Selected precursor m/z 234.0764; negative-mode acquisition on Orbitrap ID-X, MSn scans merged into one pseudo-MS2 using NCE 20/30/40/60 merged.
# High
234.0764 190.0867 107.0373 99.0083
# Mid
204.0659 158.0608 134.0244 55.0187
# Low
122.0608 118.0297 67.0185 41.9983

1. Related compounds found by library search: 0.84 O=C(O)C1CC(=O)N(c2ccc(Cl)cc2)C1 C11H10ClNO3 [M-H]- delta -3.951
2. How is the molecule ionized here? [M-H]-
3. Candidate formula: C12H13NO4
4. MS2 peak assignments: 190.0867 C11H12NO2-; 158.0608 C10H8NO-; 134.0244 C7H4NO2-; 107.0373 C6H5NO-; 99.0083 C4H3O3-
5. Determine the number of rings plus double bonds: 7
6. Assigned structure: COc1ccccc1N1CC(C(=O)O)CC1=O
